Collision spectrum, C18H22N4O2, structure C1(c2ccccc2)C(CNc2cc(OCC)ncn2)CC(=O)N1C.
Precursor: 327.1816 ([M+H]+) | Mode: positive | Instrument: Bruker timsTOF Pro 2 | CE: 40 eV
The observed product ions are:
82.029 : 11; 91.055 : 34; 112.051 : 5; 117.071 : 8; 120.082 : 9; 124.051 : 100; 129.071 : 12; 131.086 : 31; 138.031 : 4; 152.083 : 38; 170.097 : 4; 176.107 : 16; 188.107 : 10; 226.086 : 5; 255.113 : 18; 268.107 : 5
Collision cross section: 179.8
